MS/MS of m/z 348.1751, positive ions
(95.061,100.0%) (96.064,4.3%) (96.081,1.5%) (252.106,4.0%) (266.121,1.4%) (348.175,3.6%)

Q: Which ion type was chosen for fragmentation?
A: [M+H]+
Q: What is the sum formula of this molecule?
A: C18H25N3O2S
Q: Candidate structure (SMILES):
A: Cc1ccc(S(=O)(=O)C2CCCCC2NCc2cnn(C)c2)cc1
Q: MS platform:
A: Bruker timsTOF Pro 2
Q: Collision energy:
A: stepped 20/40/60 eV
Q: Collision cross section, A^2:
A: 185.3
